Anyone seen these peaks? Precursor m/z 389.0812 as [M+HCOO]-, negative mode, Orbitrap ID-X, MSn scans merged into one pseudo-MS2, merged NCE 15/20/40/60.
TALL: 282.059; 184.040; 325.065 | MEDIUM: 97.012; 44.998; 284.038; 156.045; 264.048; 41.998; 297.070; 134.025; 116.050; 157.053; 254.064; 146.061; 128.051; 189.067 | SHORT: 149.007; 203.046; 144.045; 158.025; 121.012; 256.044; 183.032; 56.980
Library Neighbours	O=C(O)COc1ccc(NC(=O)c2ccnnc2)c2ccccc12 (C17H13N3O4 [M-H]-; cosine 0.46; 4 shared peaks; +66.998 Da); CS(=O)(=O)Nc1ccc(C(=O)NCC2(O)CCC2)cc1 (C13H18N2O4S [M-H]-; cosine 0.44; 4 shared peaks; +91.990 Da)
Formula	C17H16N2O4S
Precursor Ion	C18H17N2O6S-
Smiles	Cc1ccc(C(=O)CC2(O)C(=O)N(CC(N)=O)c3ccccc32)s1
